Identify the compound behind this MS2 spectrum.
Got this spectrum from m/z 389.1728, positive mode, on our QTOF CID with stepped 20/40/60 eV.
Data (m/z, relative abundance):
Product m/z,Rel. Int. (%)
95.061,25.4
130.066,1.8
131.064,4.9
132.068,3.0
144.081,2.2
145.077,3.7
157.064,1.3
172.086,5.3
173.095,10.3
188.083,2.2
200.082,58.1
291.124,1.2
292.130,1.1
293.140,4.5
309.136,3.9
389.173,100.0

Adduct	[M+H]+
Neutral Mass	388.1648
Precursor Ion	C21H21N6O2+
Fragments	309.136 C17H17N4O2+, 293.140 C17H17N4O+, 200.082 C11H10N3O+, 172.086 C10H10N3+, 145.077 C9H9N2+, 132.068 C8H8N2+, 95.061 C5H7N2+
Formula	C21H20N6O2
Rdbe	15
Groups	amide, benzene ring, pyridine, pyrazole
Smiles	Cc1cc(C)n(-c2ccc(C(=O)Nc3ccc(Oc4cc(C)[nH]n4)cc3)cn2)n1
